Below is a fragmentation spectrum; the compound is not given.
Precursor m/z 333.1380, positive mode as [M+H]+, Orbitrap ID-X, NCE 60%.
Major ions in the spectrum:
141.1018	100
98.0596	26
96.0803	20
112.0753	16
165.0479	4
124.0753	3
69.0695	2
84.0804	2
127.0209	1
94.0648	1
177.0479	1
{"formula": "C16H20N4O2S", "smiles": "Cc1ccc2nc(NC(=O)CN3CCC(C(N)=O)CC3)sc2c1"}
